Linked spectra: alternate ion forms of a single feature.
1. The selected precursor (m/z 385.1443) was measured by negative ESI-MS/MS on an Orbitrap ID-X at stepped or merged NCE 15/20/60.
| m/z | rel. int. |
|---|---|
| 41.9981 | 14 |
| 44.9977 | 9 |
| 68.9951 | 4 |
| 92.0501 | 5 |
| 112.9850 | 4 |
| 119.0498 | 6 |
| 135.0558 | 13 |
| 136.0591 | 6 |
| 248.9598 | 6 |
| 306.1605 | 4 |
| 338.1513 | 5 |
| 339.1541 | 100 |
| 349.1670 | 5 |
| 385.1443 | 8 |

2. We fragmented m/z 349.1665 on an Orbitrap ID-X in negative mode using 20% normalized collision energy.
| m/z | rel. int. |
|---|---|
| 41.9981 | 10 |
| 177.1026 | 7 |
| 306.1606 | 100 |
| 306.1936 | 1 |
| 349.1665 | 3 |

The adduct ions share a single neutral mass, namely 350.1749 from 385.1443 as [M+Cl]-; 350.1738 from 349.1665 as [M-H]-.
{"formula": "C20H22N4O2", "fragments": "from the [M+Cl]- precursor, 349.1670 C20H21N4O2-, 306.1605 C19H20N3O-, 119.0498 C8H7O-, 41.9981 CNO-", "smiles": "O=C(NC(C)c1ccccc1)C(Cc1c[nH]c2ccccc12)NC(N)=O"}
